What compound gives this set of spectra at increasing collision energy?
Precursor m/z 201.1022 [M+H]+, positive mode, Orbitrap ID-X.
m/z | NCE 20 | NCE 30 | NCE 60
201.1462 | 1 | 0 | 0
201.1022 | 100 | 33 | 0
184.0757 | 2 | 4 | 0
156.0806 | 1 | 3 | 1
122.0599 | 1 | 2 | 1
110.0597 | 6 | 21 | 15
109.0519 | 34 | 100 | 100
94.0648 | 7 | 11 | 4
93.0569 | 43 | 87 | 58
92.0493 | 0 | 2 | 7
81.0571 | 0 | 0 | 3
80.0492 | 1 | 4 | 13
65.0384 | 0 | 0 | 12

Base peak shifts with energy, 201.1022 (C12H13N2O+) first, then 109.0519 (C6H7NO+) at the top of the ramp.
Formula: C12H12N2O
Smiles: Oc1ccccc1NCc1ccccn1
